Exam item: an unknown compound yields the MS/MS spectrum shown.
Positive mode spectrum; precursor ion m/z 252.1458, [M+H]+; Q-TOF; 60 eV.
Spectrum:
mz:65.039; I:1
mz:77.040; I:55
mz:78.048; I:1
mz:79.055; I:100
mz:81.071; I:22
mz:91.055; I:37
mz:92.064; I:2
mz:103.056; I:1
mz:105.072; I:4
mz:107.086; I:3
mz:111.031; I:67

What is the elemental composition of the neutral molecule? C11H17N5O2. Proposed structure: N(C(=O)CCC1CCCC1)c1n[nH]nc1C(N)=O.
